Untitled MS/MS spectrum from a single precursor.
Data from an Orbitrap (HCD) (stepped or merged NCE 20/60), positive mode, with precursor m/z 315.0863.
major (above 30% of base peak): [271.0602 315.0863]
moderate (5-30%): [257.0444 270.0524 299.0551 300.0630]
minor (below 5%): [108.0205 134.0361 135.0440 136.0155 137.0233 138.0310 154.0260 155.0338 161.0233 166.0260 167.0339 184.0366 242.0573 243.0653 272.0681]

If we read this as [M+H]+, the neutral should be 315.0863 - 1.0073 = 314.0790 Da.
Accurate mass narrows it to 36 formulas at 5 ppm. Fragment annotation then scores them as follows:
C17H14O6 0.0 ppm, 100%
C8H16FN4O6P -0.4 ppm, 93%
C15H16F2O3S +0.6 ppm, 100%
C8H16F2N6OS2 -1.5 ppm, 91%
C10H14N6O4S -2.2 ppm, 88%
Rather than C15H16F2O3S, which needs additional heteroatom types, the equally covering C17H14O6 is selected (0.0 ppm, RDBE 11).
My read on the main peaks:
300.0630 C16H12O6+, loss of a methyl radical (CH3)
299.0551 C16H11O6+, loss of CH4
271.0602 C15H11O5+, loss of C2H4O
270.0524 C15H10O5+, loss of C2H5O
257.0444 C14H9O5+, loss of C3H6O
Output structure COc1cc(OC)c2c(=O)cc(-c3ccc(O)c(O)c3)oc2c1, formula C17H14O6.
